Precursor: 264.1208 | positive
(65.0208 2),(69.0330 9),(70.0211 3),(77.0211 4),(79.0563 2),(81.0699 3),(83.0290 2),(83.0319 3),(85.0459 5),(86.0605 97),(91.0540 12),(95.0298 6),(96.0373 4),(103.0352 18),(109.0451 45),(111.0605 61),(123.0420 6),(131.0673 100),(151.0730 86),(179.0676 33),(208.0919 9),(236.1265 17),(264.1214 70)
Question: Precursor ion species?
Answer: [M+H-H2O]+
Question: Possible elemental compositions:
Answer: C12H18F3NO3 (+0.7 ppm), C18H19NS (+1.0 ppm), C18H16FNO (+8.9 ppm), C11H24NO3PS (+9.4 ppm); 18 CHNOPSFCl formulas within 10 ppm
Question: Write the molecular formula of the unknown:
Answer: C12H18F3NO3
Question: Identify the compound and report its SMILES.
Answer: CC(CNC(=O)C1CCCCC1C(F)(F)F)C(=O)O
Question: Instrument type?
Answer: Bruker timsTOF Pro 2
Question: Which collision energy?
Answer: stepped 20/40/60 eV
Question: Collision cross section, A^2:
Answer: 151.4
